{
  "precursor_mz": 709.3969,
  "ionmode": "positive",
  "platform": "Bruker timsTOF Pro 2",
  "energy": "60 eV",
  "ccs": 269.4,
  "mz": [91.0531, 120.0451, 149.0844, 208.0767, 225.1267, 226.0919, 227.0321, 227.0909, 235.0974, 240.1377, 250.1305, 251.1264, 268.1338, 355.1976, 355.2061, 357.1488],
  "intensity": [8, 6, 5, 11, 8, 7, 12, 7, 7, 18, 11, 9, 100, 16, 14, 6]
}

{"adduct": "[2M+H]+", "neutral_mass": "354.1943", "formula": "C21H26N2O3", "precursor_ion": "C42H53N4O6+", "diagnostic_ions": "91.0531 = benzyl/tropylium", "smiles": "CCCOc1ccccc1NC(=O)c1ccc(CN2CCOCC2)cc1"}
